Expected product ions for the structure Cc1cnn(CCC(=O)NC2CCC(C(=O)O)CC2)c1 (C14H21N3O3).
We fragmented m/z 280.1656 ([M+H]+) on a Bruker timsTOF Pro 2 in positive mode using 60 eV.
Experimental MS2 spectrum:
Small, below 5% | 72.045 [C3H6NO+] 126.092 [C7H12NO+]
Medium, 5-30% | 77.039 [C6H5+] 95.061 [C5H7N2+]
Large, above 30% of base peak | 79.055 [C6H7+] 81.071 [C6H9+] 83.061 [C4H7N2+]
Collision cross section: 171.3
